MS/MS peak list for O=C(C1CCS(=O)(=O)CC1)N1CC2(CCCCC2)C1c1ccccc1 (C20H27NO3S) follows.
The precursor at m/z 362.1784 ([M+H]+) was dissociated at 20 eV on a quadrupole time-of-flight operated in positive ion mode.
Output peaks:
Strong, >30%:
362.1790, 185.1331, 161.0274
Medium, 5-30%:
190.0540, 143.0860, 129.0703, 117.0705
Weak, <5%:
202.1595, 178.0540, 173.1332, 133.0324
Ion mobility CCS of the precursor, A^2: 186.9
